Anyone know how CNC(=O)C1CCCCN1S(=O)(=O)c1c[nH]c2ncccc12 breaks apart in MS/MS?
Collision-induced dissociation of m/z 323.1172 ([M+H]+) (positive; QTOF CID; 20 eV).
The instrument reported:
mz & INTENSITY & ion \\
84.0816 & 222 & C5H10N+ \\
143.1186 & 999 & C7H15N2O+ \\
181.0074 & 193 & C7H5N2O2S+ \\
264.0810 & 83 & C12H14N3O2S+ \\
323.1180 & 123 & C14H19N4O3S+ \\
